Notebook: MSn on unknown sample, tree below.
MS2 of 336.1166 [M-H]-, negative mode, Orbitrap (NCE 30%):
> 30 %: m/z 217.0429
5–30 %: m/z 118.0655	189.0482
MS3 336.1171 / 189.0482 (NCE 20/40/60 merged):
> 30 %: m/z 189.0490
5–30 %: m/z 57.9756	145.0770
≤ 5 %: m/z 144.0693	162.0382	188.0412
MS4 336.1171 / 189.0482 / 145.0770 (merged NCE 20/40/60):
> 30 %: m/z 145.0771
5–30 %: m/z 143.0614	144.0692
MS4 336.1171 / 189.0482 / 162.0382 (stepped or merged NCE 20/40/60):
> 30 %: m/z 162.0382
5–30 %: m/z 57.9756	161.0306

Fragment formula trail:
C19H18N3OS-, minus C9H9NO gives C10H9N2S-, minus CS gives C9H9N2-
C19H18N3OS-, minus C9H9NO gives C10H9N2S-, minus CHN gives C9H8NS-
Deduce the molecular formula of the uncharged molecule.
C19H19N3OS
Canonical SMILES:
Cc1cc2nc(SCC(=O)N3CCc4ccccc43)[nH]c2cc1C
